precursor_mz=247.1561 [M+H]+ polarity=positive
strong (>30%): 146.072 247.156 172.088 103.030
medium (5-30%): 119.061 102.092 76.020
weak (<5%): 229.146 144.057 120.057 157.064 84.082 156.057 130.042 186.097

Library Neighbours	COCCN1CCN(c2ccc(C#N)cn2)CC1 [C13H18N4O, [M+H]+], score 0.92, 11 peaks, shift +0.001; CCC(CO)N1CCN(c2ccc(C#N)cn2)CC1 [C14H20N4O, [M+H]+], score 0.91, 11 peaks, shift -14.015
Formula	C13H18N4O
Smiles	C(C)(O)CN1CCN(c2ccc(C#N)cn2)CC1
Instrument	Bruker timsTOF Pro 2
Collision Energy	20/40/60 eV combined
Ccs	163.1
